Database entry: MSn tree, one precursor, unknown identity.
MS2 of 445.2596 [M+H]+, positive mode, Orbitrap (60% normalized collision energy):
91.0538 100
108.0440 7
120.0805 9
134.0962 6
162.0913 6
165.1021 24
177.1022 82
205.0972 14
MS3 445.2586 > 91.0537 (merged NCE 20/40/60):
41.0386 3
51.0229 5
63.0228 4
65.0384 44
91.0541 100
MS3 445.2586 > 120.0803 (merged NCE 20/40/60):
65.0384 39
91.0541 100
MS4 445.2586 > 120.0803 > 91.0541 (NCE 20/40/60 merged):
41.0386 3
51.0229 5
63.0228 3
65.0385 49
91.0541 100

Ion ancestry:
C27H33N4O2+ -(C20H26N4O2)-> C7H7+
C27H33N4O2+ -(C19H23N3O2)-> C8H10N+ -(CH3N)-> C7H7+
1. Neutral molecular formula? C27H32N4O2
2. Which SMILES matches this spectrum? Cc1ccc(NC(=O)Cn2c(C(C)C)nc3c(c2=O)CN(Cc2ccccc2)CC3)cc1C
